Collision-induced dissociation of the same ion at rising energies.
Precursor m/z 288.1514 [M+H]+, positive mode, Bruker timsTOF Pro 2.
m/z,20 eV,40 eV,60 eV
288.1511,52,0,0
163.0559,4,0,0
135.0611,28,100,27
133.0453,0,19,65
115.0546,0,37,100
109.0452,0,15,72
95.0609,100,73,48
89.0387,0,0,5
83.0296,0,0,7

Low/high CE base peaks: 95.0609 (C5H7N2+) / 115.0546 (C9H7+).
- Elemental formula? C16H18FN3O
- Top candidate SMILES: CN(Cc1nccn1C)C(=O)C1(c2ccc(F)cc2)CC1
